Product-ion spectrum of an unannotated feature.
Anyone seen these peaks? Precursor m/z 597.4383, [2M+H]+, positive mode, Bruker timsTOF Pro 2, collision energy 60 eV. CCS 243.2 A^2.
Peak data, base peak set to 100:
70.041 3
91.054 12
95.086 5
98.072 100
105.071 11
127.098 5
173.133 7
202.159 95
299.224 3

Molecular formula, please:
C18H26N4
What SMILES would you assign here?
CCn1cnnc1CNC1CCC(C)(c2ccccc2)CC1
